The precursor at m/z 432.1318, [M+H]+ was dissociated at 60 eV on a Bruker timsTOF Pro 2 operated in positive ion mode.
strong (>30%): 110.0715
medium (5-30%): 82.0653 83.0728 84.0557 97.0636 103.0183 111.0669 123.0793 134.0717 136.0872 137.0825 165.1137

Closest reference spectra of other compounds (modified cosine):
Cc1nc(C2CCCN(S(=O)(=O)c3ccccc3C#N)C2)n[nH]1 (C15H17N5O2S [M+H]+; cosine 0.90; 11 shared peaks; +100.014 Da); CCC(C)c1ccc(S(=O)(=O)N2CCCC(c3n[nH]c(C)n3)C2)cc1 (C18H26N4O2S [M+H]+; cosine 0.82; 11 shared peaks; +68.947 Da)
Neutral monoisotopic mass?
431.1239
Based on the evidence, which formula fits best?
C17H20F3N5O3S
Best-matching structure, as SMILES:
Cc1nc(C2CCCN(S(=O)(=O)c3ccc(C(=O)NCC(F)(F)F)cc3)C2)n[nH]1
